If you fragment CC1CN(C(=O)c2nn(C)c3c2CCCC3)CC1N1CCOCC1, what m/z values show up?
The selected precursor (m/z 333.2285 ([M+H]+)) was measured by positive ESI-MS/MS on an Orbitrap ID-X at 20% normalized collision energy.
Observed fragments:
(154.1225 21) <C9H16NO+>; (163.0867 256) <C9H11N2O+>; (181.0972 467) <C9H13N2O2+>; (192.1132 22) <C10H14N3O+>;
(246.1603 359) <C14H20N3O+>; (291.1820 274) <C15H23N4O2+>; (333.2286 1000) <C18H29N4O2+>
